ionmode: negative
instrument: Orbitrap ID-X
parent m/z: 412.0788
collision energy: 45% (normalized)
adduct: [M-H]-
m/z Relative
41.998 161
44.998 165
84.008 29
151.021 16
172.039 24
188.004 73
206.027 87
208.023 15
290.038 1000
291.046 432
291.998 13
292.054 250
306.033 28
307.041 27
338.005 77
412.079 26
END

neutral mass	413.0868
precursor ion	C20H18N3O3S2-
fragments	338.005 C16H8N3O2S2-; 292.054 C16H10N3OS-; 290.038 C16H8N3OS-
formula	C20H19N3O3S2
rdbe	13
groups	phenol, aniline nitrogen, benzene ring, pyridine, thiazole
smiles	c1(S(=O)(=O)C(C)(C)C)cc2c(Nc3ccc4scnc4c3)ccnc2cc1O
